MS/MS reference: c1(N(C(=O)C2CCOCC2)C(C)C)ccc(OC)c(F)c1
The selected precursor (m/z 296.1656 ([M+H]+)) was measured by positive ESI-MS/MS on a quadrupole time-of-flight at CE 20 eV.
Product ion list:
above 30% of base peak:
296.166, 184.114, 85.065
5-30%:
113.060
below 5%:
142.067, 236.109, 254.119, 67.054, 168.046, 278.155
